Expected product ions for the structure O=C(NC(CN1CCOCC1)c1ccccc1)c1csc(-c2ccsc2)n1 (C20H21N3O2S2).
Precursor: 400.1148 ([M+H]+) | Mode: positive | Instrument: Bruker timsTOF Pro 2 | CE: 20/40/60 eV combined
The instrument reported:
91.055:5[C7H7+] 103.055:8[C8H7+] 105.070:9[C8H9+] 117.066:4 122.006:9 165.978:12[C7H4NS2+] 190.123:72[C12H16NO+] 192.990:15[C8H5N2S2+] 193.974:87[C8H4NOS2+] 211.984:5 313.047:55[C16H13N2OS2+] 400.115:100[C20H22N3O2S2+]
